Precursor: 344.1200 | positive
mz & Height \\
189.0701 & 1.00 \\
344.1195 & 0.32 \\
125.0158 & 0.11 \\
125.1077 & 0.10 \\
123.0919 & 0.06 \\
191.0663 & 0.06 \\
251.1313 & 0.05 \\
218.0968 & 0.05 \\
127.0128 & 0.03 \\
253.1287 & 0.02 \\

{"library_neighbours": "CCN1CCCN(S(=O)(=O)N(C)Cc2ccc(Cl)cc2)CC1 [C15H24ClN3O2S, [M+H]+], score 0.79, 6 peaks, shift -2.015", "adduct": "[M+H]+", "formula": "C15H22ClN3O2S", "precursor_ion": "C15H23ClN3O2S+", "diagnostic_ions": "125.0158 = chlorobenzyl", "smiles": "C1CCC2CN(S(=O)(=O)N(C)Cc3ccc(Cl)cc3)CCN12", "instrument": "Bruker timsTOF Pro 2", "collision_energy": "20 eV", "ccs": "175.2"}
